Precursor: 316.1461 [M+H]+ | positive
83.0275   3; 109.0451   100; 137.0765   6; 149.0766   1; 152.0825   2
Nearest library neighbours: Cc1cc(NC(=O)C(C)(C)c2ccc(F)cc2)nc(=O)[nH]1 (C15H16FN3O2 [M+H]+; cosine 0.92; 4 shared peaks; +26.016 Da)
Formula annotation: C17H18FN3O2
Do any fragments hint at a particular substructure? 109.0451 = fluorobenzyl
From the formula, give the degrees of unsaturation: 10
Present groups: benzene ring; aryl fluoride
What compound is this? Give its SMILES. CCCc1nc(-c2noc(C(C)Cc3cccc(F)c3)n2)co1
Instrument: Bruker timsTOF Pro 2
CE: 40 eV
CCS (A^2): 174.3
